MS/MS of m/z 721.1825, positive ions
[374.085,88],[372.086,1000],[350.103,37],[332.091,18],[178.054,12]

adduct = [2M+Na]+
formula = C15H18F3NO3S
precursor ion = C30H36F6N2NaO6S2+
smiles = CC1(S(=O)(=O)N2CC(O)CC2c2ccc(C(F)(F)F)cc2)CC1
instrument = Bruker timsTOF Pro 2
collision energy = 20/40/60 eV combined
ccs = 255.9
